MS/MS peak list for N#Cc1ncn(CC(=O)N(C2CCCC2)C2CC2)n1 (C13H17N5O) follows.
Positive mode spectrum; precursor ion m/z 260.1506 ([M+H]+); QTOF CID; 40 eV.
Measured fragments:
(70.0653 8); (79.0550 20); (81.0707 5); (82.0653 5); (96.0813 6); (98.0605 9); (107.0370 6); (109.0887 7);
(124.1126 100); (134.0475 5); (138.1285 10); (192.0892 4)
